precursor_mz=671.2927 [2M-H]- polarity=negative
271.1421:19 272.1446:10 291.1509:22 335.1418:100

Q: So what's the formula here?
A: C17H21FN2O4
Q: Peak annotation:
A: 335.1418 C17H20FN2O4-, 291.1509 C16H20FN2O2-
Q: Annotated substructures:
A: carboxylic acid, amide, benzene ring, piperidine, aryl fluoride
Q: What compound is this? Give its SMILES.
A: CC(C)C(=O)N1CCC(C(=O)Nc2ccc(C(=O)O)cc2F)CC1
Q: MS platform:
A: Bruker timsTOF Pro 2
Q: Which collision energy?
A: 40 eV
Q: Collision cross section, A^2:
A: 264.0
